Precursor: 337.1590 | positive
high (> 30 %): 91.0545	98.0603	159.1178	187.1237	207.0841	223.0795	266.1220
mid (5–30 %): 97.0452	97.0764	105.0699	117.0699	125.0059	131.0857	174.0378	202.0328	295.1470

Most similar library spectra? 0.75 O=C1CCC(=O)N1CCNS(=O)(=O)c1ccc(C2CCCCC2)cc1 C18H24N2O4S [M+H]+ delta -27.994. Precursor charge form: [M+H]+. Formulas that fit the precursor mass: C17H24N2O3S (+2.9 ppm), C20H20F4 (+4.8 ppm), C10H21FN8O2S (+7.4 ppm), C9H23ClF2N6O3 (+8.6 ppm); 50 CHNOPSFCl formulas within 10 ppm. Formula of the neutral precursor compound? C17H24N2O3S. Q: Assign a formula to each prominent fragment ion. 159.1178 C12H15+; 98.0603 C5H8NO+; 91.0545 C7H7+. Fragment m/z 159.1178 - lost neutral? C5H10N2O3S. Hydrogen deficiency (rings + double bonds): 7. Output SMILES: O=C1CCN(S(=O)(=O)c2ccc(C3CCCCC3)cc2)CCN1. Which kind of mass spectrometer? Bruker timsTOF Pro 2. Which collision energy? 40 eV. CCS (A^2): 188.8.
